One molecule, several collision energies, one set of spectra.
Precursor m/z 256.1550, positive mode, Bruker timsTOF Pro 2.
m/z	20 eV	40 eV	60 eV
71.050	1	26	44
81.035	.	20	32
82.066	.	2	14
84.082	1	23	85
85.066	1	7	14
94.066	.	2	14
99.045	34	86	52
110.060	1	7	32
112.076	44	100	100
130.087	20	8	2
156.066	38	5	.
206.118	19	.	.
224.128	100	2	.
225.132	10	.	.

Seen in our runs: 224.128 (C12H18NO3+) tops the low-energy scan, 112.076 (C6H10NO+) tops the high-energy scan.
Question: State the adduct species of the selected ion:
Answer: [M+H]+
Question: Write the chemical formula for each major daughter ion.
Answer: 224.128 C12H18NO3+, 206.118 C12H16NO2+, 156.066 C7H10NO3+, 130.087 C6H12NO2+, 112.076 C6H10NO+, 110.060 C6H8NO+, 99.045 C5H7O2+, 94.066 C6H8N+
Question: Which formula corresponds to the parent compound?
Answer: C13H21NO4
Question: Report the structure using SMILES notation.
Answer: C(C(=O)N(C)C1CC(C(=O)O)C1)C1(OC)CCC1
